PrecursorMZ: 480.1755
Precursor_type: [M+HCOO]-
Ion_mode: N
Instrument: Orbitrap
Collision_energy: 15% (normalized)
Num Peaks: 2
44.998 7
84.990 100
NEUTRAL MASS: 435.1770
CANDIDATE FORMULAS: C17H30N3O8P (+0.6 ppm), C22H24F3N3O3 (+0.7 ppm), C22H27ClF5N (+4.8 ppm); 84 CHNOPSFCl formulas within 5 ppm
FORMULA: C22H24F3N3O3
FRAGMENTS: 84.990 CF3O-
SMILES: Cc1cc(-c2ccc3nc(C4CCOCC4)n(CCOC(F)(F)F)c3c2)cn(C)c1=O
